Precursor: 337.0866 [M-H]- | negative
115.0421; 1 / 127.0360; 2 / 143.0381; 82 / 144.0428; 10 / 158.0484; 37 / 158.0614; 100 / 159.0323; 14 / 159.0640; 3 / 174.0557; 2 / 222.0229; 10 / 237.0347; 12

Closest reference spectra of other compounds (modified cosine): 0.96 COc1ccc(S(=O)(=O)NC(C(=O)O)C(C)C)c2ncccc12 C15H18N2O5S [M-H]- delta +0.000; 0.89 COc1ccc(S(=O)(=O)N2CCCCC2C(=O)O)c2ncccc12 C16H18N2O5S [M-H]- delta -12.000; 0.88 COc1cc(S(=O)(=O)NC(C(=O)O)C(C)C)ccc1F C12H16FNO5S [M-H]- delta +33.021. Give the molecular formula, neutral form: C15H18N2O5S. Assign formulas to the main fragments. 237.0347 C10H9N2O3S-, 222.0229 C10H8NO3S-, 158.0614 C10H8NO-. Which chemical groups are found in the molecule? carboxylic acid; methoxy; sulfonamide; benzene ring; pyridine. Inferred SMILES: CCCC(NS(=O)(=O)c1ccc(OC)c2cccnc12)C(=O)O. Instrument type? Bruker timsTOF Pro 2. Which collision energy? 40 eV. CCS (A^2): 180.8.
